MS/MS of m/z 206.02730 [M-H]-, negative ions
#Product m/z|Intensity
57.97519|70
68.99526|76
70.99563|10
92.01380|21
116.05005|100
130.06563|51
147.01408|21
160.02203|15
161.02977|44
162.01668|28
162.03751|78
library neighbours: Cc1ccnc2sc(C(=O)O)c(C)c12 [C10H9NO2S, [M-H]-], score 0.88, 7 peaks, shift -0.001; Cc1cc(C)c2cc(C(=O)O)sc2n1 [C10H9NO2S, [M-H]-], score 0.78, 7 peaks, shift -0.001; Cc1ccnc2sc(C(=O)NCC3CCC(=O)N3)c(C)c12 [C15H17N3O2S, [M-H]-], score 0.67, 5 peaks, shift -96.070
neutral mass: 207.0354
formula: C10H9NO2S
rdbe: 7
smiles: Cc1ccc2c(C)c(C(=O)O)sc2n1
instrument: Orbitrap ID-X
collision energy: NCE 60
